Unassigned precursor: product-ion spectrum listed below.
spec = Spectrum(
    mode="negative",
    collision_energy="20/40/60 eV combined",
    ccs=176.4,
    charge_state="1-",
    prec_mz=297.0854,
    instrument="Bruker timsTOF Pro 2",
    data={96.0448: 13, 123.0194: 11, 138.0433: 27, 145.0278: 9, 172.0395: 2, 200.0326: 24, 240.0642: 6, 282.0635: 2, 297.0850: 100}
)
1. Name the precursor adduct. [M-H]-
2. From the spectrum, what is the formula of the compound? C14H13F3N2O2
3. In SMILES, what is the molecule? Cc1noc(C)c1C(=O)NCc1ccc(C(F)(F)F)cc1
